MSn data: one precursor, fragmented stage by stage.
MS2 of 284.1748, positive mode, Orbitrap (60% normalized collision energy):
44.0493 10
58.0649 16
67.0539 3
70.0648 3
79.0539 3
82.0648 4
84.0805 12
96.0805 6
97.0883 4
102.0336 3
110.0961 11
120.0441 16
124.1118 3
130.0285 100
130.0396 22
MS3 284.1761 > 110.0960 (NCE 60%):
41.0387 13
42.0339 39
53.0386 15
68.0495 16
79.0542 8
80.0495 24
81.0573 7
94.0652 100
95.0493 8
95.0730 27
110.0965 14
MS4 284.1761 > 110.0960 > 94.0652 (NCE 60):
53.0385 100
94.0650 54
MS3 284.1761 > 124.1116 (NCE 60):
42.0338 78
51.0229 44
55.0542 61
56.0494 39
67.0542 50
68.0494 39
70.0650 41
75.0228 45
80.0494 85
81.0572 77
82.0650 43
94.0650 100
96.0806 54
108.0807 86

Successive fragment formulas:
C17H22N3O+ -(C10H10N2O)-> C7H12N+ -(CH4)-> C6H8N+
C17H22N3O+ -(C9H8N2O)-> C8H14N+
Question: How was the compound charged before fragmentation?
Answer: [M+H]+
Question: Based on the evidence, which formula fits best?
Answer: C17H21N3O
Question: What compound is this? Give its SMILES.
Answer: CN1CCCC2CN(C(=O)c3cccc(C#N)c3)CCC21
